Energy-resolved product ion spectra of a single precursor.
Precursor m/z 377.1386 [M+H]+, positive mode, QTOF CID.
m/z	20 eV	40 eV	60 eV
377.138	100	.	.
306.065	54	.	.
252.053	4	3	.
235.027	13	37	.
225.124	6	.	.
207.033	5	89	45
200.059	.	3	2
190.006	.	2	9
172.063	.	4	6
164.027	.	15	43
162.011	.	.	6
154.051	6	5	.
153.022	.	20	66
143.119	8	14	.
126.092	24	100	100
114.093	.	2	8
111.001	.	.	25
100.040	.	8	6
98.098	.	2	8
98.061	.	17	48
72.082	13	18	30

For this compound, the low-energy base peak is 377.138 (C18H22ClN4O3+) and the high-energy base peak is 126.092 (C7H12NO+).
Question: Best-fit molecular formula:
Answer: C18H21ClN4O3
Question: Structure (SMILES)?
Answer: O=C(CCc1nc(-c2ccc(Cl)cc2)no1)NCCC(=O)N1CCCC1
